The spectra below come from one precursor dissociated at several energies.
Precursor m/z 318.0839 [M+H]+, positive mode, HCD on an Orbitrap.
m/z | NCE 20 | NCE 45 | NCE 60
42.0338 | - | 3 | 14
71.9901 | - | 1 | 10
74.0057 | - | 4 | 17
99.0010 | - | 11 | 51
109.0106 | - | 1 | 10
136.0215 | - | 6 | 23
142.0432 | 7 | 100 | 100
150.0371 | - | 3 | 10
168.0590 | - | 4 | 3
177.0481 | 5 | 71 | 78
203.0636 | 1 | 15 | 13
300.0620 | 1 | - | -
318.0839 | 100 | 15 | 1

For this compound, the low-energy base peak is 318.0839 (C14H16N5S2+) and the high-energy base peak is 142.0432 (C5H8N3S+).
- Major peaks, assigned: 203.0636 C11H11N2S+, 177.0481 C9H9N2S+, 142.0432 C5H8N3S+, 136.0215 C7H6NS+, 99.0010 C3H3N2S+, 42.0338 C2H4N+
- Molecular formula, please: C14H15N5S2
- Structure, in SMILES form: Cc1nnc(N2CCN(c3nsc4ccccc34)CC2)s1
- Common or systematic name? 3-[4-(5-methyl-1,3,4-thiadiazol-2-yl)piperazin-1-yl]-1,2-benzothiazole
